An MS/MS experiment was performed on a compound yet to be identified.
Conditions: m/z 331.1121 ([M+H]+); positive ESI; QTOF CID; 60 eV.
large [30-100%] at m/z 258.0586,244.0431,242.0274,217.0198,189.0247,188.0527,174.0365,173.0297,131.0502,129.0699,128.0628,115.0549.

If [M+H]+ is correct, the neutral compound is 331.1121 - 1.0073 = 330.1048 Da.
Tolerance 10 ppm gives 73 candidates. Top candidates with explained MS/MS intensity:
C10H18N8OS2 +1.0 ppm, 72%
C15H12F2N6O +2.3 ppm, 76%
C8H20FN6O3PS +2.7 ppm, 100%
C17H18N2O3S +3.1 ppm, 100%
C13H18N2O8 -4.5 ppm, 76%
Tie-break: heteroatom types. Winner C17H18N2O3S (+3.1 ppm, RDBE 10); runner-up C8H20FN6O3PS needs more element kinds.
Main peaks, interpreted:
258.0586 C14H12NO2S+, loss of C3H7NO
244.0431 C13H10NO2S+, loss of C4H9NO
242.0274 C13H8NO2S+, loss of C4H11NO
188.0527 C11H10NS+, loss of C6H9NO3
131.0502 C9H7O+, loss of C8H12N2O2S
129.0699 C10H9+, loss of C7H10N2O3S
128.0628 C10H8+, loss of C7H11N2O3S
115.0549 C9H7+, loss of C8H12N2O3S
Parts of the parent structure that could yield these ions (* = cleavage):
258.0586 *Oc1cc(C=Cc2ncc(*)s2)cc(CC=C)c1O
244.0431 *Cc1cc(C=Cc2ncc(*)s2)cc(OC)c1O
242.0274 *Cc1cc(C=Cc2ncc(*)s2)cc(OC)c1O
131.0502 *c1cc(*)c(O)c(CC=C)c1
Everything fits C=CCc1cc(C=Cc2ncc(C(=O)NC)s2)cc(OC)c1O, a C17H18N2O3S molecule.
